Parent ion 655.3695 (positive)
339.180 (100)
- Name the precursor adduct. [2M+Na]+
- Which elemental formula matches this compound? C17H24N4O2
- Which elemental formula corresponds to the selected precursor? C34H48N8NaO4+
- Major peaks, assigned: 339.180 C17H24N4NaO2+
- MS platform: Bruker timsTOF Pro 2
- Energy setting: 20 eV
- Collision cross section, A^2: 264.3
